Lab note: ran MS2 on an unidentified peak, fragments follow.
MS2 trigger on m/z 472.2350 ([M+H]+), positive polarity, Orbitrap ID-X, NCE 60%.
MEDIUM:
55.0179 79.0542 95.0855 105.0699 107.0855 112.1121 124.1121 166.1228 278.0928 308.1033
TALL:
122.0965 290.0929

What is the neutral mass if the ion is [M+H]+? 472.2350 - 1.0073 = 471.2277 Da.
73 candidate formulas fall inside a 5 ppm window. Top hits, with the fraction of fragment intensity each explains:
C21H34ClF4N3O2 +0.3 ppm, 100%
C16H34FN7O6S +0.4 ppm, 100%
C22H32F3N5OS -0.5 ppm, 100%
C20H34F4N3O3P +0.7 ppm, 100%
C27H29N5O3 +1.5 ppm, 100%
Coverage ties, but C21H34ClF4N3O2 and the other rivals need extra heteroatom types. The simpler C27H29N5O3 is right (+1.5 ppm; RDBE 16).
Diagnostic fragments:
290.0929 C17H12N3O2+, loss of C10H18N2O
166.1228 C10H16NO+, loss of C17H14N4O2
124.1121 C8H14N+, loss of C19H16N4O3
122.0965 C8H12N+, loss of C19H18N4O3
112.1121 C7H14N+, loss of C20H16N4O3
79.0542 C6H7+, loss of C21H23N5O3
55.0179 C3H3O+, loss of C24H27N5O2
Structure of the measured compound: Zanubrutinib, C27H29N5O3, C=CC(=O)N1CCC(C2CCNc3c(C(N)=O)c(-c4ccc(Oc5ccccc5)cc4)nn32)CC1.
Class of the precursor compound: Benzene and substituted derivatives / Diphenylethers
